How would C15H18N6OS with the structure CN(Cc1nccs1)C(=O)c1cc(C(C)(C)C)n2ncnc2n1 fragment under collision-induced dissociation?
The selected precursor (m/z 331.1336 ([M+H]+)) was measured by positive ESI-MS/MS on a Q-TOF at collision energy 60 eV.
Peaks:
98.0066  100.0 <C4H4NS+>
119.0360  9.2 <C5H3N4+>
175.0989  8.1 <C9H11N4+>
CCS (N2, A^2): 178.3
